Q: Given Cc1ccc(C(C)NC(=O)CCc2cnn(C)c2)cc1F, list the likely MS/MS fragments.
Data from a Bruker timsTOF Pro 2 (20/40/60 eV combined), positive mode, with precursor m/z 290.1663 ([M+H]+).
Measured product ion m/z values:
m/z: 91.055 95.061 109.045 115.055 117.070 122.053 135.061 137.076 154.098 290.167
Relative: 24 28 8 44 24 3 6 100 29 29
CCS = 165.3
